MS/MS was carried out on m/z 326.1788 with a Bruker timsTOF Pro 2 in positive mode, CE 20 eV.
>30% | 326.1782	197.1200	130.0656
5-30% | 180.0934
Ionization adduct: [M+H]+. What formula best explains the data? C18H20FN5. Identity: {[(2S,4S)-4-fluoro-1-(pyridazin-3-yl)pyrrolidin-2-yl]methyl}[(1H-indol-4-yl)methyl]amine. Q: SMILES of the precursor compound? FC1CC(CNCc2cccc3[nH]ccc23)N(c2cccnn2)C1.
